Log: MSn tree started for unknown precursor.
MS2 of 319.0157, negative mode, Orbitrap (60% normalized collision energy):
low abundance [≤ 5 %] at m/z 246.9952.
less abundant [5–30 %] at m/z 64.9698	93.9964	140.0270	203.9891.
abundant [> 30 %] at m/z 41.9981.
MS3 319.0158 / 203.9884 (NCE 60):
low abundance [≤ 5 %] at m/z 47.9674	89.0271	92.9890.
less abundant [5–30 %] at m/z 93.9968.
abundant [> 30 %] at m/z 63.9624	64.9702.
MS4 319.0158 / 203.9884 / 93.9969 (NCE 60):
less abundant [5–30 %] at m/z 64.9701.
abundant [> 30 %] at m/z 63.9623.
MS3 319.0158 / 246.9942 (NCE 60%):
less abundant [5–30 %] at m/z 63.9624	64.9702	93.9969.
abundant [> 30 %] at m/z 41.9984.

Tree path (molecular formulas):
C11H12ClN2O5S-, minus C4H5NO3 gives C7H7ClNO2S-, minus C6H3Cl gives CH4NO2S-
C11H12ClN2O5S-, minus C3H4O2 gives C8H8ClN2O3S-
Which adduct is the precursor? [M-H]-. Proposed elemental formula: C11H13ClN2O5S. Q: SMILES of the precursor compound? CN(CCC(=O)O)S(=O)(=O)c1cc(Cl)cc(C(N)=O)c1.
